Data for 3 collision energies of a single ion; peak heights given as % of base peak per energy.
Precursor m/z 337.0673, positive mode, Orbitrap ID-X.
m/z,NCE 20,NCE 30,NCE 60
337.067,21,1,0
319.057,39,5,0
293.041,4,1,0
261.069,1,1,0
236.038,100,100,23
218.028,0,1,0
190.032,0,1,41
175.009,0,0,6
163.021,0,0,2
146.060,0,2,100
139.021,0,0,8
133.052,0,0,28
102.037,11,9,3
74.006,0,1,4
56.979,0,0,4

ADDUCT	[M+H]+
FRAGMENTS	319.057 C15H15N2O2S2+; 190.032 C10H8NOS+; 102.037 C4H8NS+
FORMULA	C15H16N2O3S2
SMILES	c1(-c2ccc(OC)cc2)nc(C(=O)N2CC[S+]([O-])CC2)cs1
